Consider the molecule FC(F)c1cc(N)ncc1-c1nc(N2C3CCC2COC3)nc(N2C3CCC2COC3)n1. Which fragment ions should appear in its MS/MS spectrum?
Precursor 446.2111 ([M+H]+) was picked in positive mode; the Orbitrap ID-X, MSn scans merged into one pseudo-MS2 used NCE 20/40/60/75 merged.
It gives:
# mz	Int. %	ion
67.054	17	C5H7+
69.070	8	C5H9+
79.054	17	C6H7+
82.065	9	C5H8N+
97.065	13	C6H9O+
123.035	14	C6H4FN2+
139.086	21
145.051	13
164.082	12
165.057	15
172.062	36
192.068	90
268.119	43	C14H14N5O+
288.126	11
426.205	9	C21H25FN7O2+
446.211	100	C21H26F2N7O2+
